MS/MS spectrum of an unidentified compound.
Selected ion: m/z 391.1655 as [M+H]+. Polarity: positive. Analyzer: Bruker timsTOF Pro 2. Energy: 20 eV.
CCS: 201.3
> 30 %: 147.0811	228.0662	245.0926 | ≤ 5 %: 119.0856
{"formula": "C23H22N2O4", "smiles": "Cc1ccc(C(=O)NC2CCOc3c(C)cccc32)cc1NC(=O)c1ccco1"}
